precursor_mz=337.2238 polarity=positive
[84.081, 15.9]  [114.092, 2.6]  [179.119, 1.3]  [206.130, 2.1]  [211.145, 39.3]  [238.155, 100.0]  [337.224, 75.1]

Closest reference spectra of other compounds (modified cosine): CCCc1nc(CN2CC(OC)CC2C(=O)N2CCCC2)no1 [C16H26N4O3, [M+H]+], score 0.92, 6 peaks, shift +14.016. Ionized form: [M+H]+. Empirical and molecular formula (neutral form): C17H28N4O3. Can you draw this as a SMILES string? COC1CC(C(=O)N2CCCC2)N(Cc2noc(C(C)(C)C)n2)C1. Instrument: Bruker timsTOF Pro 2. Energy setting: 20 eV. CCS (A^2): 183.4.
